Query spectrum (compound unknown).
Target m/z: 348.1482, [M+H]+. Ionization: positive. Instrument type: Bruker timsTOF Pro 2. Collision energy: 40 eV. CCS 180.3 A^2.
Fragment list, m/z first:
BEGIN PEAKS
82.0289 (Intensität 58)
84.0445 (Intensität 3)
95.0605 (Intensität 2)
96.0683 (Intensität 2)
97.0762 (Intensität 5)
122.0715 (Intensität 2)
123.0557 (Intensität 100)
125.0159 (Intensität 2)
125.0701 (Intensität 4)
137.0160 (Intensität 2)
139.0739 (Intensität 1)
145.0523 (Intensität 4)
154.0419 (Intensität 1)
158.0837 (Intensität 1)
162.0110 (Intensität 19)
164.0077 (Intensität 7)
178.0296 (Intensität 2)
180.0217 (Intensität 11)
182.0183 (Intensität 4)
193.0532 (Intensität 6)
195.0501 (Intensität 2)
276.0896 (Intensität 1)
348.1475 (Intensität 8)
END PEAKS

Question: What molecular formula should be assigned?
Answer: C18H22ClN3O2
Question: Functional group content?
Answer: amide, benzene ring, morpholine, pyrazole, aryl chloride
Question: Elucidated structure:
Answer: Cc1c(C(=O)N2CC(c3ccccc3Cl)OCC2(C)C)cnn1C
